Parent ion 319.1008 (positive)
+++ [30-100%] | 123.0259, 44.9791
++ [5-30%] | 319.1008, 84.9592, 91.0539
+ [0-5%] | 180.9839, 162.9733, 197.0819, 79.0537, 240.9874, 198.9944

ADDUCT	[M+H]+
CANDIDATE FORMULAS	C17H16ClFN2O (0.0 ppm), C12H21F3O2S2 (+0.1 ppm), C10H24ClN2O3PS (+0.5 ppm), C18H14N4S (-1.2 ppm), C17H18O4S (+3.0 ppm); 32 CHNOPSFCl formulas within 5 ppm
FORMULA	C18H14N4S
PRECURSOR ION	C18H15N4S+
DIAGNOSTIC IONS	91.0539 = benzyl/tropylium
SMILES	n1nc(-c2ccccc2)n2nc(SCc3ccccc3)ccc12
INSTRUMENT	Orbitrap ID-X
COLLISION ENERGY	stepped or merged NCE 20/30/60
